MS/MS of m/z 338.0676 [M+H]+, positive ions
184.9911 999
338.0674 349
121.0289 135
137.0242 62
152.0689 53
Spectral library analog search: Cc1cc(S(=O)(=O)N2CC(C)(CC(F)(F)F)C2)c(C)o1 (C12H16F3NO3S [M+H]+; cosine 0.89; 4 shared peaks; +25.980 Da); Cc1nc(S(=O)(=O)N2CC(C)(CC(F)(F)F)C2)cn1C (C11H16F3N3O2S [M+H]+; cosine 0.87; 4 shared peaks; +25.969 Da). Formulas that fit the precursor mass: C9H16N5O5PS (-1.9 ppm), C13H14F3NO4S (+2.3 ppm), C11H14ClF2N5OS (+8.2 ppm); 95 CHNOPSFCl formulas within 10 ppm. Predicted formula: C13H14F3NO4S. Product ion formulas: 184.9911 C7H5O4S+; 152.0689 C6H9F3N+; 121.0289 C7H5O2+. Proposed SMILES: O=S(=O)(c1ccc2c(c1)OCO2)N1CCCC(C(F)(F)F)C1. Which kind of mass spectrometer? Bruker timsTOF Pro 2. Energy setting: 20 eV. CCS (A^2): 162.6.
